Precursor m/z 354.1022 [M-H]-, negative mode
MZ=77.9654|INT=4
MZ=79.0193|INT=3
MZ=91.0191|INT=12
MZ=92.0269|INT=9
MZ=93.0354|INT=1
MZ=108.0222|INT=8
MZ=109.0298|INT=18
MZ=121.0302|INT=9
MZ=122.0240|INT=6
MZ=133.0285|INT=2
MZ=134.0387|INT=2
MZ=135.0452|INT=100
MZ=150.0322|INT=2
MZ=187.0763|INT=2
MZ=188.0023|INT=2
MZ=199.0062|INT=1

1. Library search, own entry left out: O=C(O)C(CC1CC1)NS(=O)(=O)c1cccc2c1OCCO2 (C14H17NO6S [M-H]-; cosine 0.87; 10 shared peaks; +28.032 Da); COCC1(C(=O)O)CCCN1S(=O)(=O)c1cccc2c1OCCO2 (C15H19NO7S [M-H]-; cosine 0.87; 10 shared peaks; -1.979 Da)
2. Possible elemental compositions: C16H21NO6S (+1.5 ppm), C19H18ClN3O2 (+2.0 ppm), C11H21F4NO5S (+5.1 ppm), C8H20ClF2N5O6 (+6.9 ppm), C9H22ClN9S2 (-9.4 ppm); 84 CHNOPSFCl formulas within 10 ppm
3. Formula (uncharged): C16H21NO6S
4. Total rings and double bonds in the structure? 7
5. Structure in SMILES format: O=S(=O)(NC1CC(O)C12CCOCC2)c1cccc2c1OCCO2
6. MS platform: Bruker timsTOF Pro 2
7. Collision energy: 60 eV
8. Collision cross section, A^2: 179.1
